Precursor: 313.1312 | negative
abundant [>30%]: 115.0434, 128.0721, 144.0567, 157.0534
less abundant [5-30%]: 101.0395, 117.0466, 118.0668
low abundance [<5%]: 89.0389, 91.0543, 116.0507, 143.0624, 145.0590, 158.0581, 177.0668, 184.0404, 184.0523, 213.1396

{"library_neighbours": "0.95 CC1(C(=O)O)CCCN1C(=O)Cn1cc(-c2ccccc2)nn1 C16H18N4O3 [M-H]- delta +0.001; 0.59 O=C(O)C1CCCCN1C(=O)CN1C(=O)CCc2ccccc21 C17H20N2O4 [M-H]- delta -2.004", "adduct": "[M-H]-", "formula": "C16H18N4O3", "fragments": "144.0567 C8H6N3-; 128.0721 C6H10NO2-", "rdbe": "10", "smiles": "O=C(O)C1CCCCN1C(=O)Cn1cc(-c2ccccc2)nn1", "instrument": "Bruker timsTOF Pro 2", "collision_energy": "40 eV", "ccs": "178.7"}
